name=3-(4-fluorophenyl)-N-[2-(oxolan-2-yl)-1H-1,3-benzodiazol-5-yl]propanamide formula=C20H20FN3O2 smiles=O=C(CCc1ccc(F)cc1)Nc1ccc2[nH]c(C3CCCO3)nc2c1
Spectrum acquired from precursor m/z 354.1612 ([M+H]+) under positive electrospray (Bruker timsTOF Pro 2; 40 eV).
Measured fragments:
picco 147.0797 int. 16
picco 173.0950 int. 38
picco 185.0953 int. 24
picco 186.1029 int. 39 = C11H12N3+
picco 204.1138 int. 15
picco 226.0980 int. 49 = C13H12N3O+
picco 244.1088 int. 16 = C13H14N3O2+
picco 284.1199 int. 32 = C16H15FN3O+
picco 297.1270 int. 17
picco 324.1511 int. 50 = C19H19FN3O+
picco 336.1516 int. 100 = C20H19FN3O+
picco 354.1621 int. 74 = C20H21FN3O2+
CCS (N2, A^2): 191.5
